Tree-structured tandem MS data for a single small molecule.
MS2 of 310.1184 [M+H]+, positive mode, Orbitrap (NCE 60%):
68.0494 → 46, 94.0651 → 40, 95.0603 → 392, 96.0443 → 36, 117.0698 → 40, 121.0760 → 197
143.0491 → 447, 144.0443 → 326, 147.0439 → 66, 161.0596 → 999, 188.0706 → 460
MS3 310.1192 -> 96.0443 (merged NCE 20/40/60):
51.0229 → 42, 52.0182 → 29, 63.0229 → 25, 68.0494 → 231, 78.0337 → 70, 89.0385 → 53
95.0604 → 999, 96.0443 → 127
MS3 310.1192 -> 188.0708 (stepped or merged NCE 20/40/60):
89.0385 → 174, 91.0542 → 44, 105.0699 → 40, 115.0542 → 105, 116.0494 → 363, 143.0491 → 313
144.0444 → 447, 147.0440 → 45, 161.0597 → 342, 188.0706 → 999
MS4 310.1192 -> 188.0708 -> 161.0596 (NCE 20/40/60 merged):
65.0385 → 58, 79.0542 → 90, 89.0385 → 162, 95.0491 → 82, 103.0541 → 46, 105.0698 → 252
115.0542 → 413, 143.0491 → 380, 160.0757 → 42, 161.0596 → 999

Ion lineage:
C17H16N3O3+ -(C6H6N2O)-> C11H10NO2+ -(CHN)-> C10H9O2+
Q: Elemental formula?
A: C17H15N3O3
Q: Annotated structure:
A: Cc1ccc2c(c1)C(=O)N(C(C)C(=O)Nc1cccnc1)C2=O
